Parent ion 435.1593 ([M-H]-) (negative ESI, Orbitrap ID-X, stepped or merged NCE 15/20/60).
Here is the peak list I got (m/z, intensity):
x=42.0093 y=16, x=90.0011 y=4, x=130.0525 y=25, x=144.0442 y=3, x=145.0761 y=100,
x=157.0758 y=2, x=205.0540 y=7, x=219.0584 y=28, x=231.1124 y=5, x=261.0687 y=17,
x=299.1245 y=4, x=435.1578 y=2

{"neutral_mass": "436.1681", "fragments": "261.0687 C13H13N2O2S-; 231.1124 C13H15N2O2-; 219.0584 C11H11N2OS-; 205.0540 C9H9N4S-; 145.0761 C9H9N2-", "formula": "C22H24N6O2S", "smiles": "CCc1ccccc1-n1nnnc1SCC(=O)NCCc1c[nH]c2cc(OC)ccc12"}
